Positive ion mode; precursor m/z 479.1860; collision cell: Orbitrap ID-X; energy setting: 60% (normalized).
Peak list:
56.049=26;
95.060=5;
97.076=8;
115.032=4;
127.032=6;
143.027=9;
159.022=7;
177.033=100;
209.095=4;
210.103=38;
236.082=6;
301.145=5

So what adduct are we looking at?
[M+H]+
Neutral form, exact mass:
478.1787
Which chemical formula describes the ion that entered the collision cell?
C24H27N6O3S+
Which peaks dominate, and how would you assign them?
301.145 C19H17N4+, 236.082 C14H10N3O+, 210.103 C13H12N3+, 159.022 C5H7N2O2S+, 143.027 C5H7N2OS+, 97.076 C5H9N2+, 95.060 C5H7N2+, 56.049 C3H6N+
m/z 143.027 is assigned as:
C5H7N2OS+
Identify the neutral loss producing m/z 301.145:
C5H10N2O3S
What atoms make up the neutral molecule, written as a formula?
C24H26N6O3S
In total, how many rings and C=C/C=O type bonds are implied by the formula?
15
Structural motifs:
amide; sulfonamide; benzene ring; piperidine; imidazole
Substance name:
N-[4-(1H-1,3-BENZODIAZOL-2-YL)PHENYL]-1-[(1-ETHYL-1H-IMIDAZOL-4-YL)SULFONYL]PIPERIDINE-3-CARBOXAMIDE
Output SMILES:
CCn1cnc(S(=O)(=O)N2CCCC(C(=O)Nc3ccc(-c4nc5ccccc5[nH]4)cc3)C2)c1
